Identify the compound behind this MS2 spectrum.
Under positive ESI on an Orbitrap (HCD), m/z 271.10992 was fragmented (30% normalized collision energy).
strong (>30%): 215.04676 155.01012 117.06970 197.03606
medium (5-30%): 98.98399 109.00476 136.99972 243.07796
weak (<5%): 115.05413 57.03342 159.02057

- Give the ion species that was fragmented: [M+H]+
- So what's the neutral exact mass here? 270.1021
- Ion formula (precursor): C13H20O4P+
- Losses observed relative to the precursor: C2H4 (ethylene) to 243.07796
- Molecular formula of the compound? C13H19O4P
- Ring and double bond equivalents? 5
- In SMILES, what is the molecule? O=C(c1ccccc1)C(C)P(=O)(OCC)OCC
